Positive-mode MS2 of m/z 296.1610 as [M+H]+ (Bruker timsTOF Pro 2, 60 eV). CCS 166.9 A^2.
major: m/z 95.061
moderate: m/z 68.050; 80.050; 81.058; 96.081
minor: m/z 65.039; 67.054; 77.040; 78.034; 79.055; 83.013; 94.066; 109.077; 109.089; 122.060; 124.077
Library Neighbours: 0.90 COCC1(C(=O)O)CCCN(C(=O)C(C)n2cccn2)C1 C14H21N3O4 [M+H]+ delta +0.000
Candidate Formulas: C14H21N3O4 (+1.8 ppm), C8H22N7O3P (+5.2 ppm), C13H24F2NO2P (+8.3 ppm), C11H25N3O4S (-9.7 ppm); 19 CHNOPSFCl formulas within 10 ppm
Formula: C14H21N3O4
Fragments: 96.081 C6H10N+; 95.061 C5H7N2+; 68.050 C4H6N+
Smiles: COCC1(C(=O)O)CCCN(C(=O)Cn2cc(C)cn2)C1
